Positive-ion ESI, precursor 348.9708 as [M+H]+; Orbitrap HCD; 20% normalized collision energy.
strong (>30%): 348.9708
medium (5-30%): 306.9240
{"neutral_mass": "347.9639", "formula": "C10H10ClIN4", "neutral_losses": "C3H6 (propene) to 306.9240", "rdbe": "7", "smiles": "CC(C)n1cc(-c2ccnc(Cl)n2)c(I)n1"}
